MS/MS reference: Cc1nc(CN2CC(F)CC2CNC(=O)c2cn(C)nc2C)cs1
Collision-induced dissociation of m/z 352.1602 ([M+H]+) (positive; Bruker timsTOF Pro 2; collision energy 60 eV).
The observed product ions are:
# > 30 %
123.056 [C6H7N2O+]
# 5–30 %
70.995 112.022 [C5H6NS+]
# ≤ 5 %
82.029 [C4H4NO+]
